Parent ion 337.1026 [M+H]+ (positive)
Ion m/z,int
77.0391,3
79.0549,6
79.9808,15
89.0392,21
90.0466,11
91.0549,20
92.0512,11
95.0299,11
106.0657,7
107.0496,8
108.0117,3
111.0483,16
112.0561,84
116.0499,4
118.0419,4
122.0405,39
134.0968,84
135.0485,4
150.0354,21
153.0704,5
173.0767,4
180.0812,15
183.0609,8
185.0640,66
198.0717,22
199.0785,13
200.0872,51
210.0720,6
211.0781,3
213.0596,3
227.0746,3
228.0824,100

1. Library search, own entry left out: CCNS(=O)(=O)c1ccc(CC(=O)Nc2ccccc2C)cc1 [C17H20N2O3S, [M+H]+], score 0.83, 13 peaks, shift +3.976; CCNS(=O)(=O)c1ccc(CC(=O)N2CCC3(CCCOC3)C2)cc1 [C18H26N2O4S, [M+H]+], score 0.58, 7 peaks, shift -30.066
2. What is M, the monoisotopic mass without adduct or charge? 336.0944
3. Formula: C16H17FN2O3S
4. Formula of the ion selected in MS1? C16H18FN2O3S+
5. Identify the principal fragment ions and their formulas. 228.0824 C14H11FNO+, 200.0872 C13H11FN+, 198.0717 C13H9FN+, 122.0405 C7H5FN+, 112.0561 C6H7FN+
6. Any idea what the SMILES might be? CCNS(=O)(=O)c1ccc(CC(=O)Nc2cccc(F)c2)cc1
7. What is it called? 2-[4-(ethylsulfamoyl)phenyl]-N-(3-fluorophenyl)acetamide
8. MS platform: Bruker timsTOF Pro 2
9. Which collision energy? 40 eV
10. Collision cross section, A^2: 186.4
